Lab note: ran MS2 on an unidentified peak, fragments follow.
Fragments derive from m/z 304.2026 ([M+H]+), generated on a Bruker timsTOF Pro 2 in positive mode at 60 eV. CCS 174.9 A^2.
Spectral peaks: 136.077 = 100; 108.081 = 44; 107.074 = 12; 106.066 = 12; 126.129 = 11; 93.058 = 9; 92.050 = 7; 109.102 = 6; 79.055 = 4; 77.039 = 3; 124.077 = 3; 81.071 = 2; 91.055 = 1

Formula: C17H25N3O2. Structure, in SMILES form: Cc1ccc(CNC(=O)N2CC3CCCC(C3)C2)c(=O)n1C.
